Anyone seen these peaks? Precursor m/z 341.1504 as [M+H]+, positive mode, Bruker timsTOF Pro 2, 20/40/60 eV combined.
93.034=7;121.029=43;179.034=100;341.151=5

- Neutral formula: C19H20N2O4
- Which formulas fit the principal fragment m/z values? 179.034 C9H7O4+; 121.029 C7H5O2+; 93.034 C6H5O+
- Output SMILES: CN1CCCN(C(=O)c2ccc(OCC(=O)O)cc2)c2ccccc21
